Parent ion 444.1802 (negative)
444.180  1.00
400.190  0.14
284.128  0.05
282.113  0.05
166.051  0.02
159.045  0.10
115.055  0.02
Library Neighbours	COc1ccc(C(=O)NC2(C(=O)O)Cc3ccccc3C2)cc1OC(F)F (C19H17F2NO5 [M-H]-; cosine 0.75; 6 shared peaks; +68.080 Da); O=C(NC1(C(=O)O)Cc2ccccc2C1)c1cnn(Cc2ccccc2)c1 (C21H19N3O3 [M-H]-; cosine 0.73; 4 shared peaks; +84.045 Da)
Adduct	[M-H]-
Formula	C27H27NO5
Neutral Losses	CO2 (carbon dioxide) to 400.190
Smiles	N(C(=O)c1ccc(OC)c(OCCc2cccc(C)c2)c1)C1(C(=O)O)Cc2ccccc2C1
Instrument	Orbitrap ID-X
Collision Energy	NCE 20
